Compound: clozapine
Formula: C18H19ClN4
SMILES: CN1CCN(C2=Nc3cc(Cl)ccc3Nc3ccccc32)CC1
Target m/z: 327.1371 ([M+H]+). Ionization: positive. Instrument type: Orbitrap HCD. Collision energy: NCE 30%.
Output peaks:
270.079|100; 84.080|24; 327.137|17; 296.095|7; 227.037|3
